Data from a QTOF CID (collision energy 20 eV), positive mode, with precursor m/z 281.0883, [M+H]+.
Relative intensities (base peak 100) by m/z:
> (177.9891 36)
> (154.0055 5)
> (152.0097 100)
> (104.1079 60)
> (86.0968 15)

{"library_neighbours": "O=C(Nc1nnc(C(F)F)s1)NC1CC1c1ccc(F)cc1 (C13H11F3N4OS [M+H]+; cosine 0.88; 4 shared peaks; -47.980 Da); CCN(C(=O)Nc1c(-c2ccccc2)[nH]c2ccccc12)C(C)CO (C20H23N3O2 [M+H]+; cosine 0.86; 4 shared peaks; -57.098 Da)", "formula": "C9H14F2N4O2S", "groups": "alcohol, urea", "smiles": "CC(C)C(O)CNC(=O)Nc1nnc(C(F)F)s1"}
